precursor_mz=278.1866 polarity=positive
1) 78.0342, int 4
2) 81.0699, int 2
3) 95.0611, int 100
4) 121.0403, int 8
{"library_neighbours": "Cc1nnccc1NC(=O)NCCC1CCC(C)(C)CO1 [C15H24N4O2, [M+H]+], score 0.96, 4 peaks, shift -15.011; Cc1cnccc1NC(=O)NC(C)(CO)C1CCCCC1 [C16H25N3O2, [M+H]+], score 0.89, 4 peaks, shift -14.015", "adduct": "[M+H]+", "neutral_mass": "277.1790", "candidate_formulas": "C15H23N3O2 (+1.1 ppm), C8H23N9S (-1.4 ppm), C10H24ClN7 (+4.2 ppm), C8H20FN9O (+6.6 ppm); 8 CHNOPSFCl formulas within 10 ppm", "formula": "C15H23N3O2", "fragments": "121.0403 C6H5N2O+, 95.0611 C5H7N2+, 78.0342 C5H4N+", "smiles": "CC(CO)(NC(=O)Nc1ccncc1)C1CCCCC1", "instrument": "Bruker timsTOF Pro 2", "collision_energy": "40 eV", "ccs": "170.0"}
